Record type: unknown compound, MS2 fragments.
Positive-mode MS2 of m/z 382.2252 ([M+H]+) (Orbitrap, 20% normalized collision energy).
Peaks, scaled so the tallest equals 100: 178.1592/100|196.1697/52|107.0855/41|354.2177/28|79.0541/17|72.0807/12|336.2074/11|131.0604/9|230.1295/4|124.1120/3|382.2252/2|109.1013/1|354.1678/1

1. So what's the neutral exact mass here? 381.2165
2. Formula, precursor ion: C21H28N5O2+
3. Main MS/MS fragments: 196.1697 C12H22NO+, 178.1592 C12H20N+, 124.1120 C8H14N+, 107.0855 C8H11+, 79.0541 C6H7+, 72.0807 C4H10N+
4. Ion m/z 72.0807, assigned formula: C4H10N+
5. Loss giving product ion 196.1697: C9H6N4O
6. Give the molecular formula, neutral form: C21H27N5O2
7. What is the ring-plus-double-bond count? 11
8. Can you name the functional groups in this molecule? amide, benzene ring, morpholine
9. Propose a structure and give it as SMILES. CC1(C)CN(C(=O)Cc2ccc(-n3cnnn3)cc2)CC2(CC3CCC2C3)O1
